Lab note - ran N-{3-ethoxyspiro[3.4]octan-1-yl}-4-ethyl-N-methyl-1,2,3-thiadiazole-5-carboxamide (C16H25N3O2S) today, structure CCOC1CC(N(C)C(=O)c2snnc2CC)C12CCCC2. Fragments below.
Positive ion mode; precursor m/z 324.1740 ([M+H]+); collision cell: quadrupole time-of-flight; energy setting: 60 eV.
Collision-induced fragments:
79.055 100 C6H7+
77.039 46 C6H5+
91.055 34 C7H7+
81.071 25 C6H9+
84.975 19
94.065 14 C6H8N+
105.070 11 C8H9+
85.011 10
113.006 8
108.081 7 C7H10N+
67.055 6 C5H7+
96.082 5 C6H10N+
136.113 5 C9H14N+
87.027 4
107.086 4 C8H11+
110.097 4 C7H12N+
122.097 3 C8H12N+
97.011 3
65.039 3 C5H5+
68.051 3 C4H6N+
CCS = 174.6
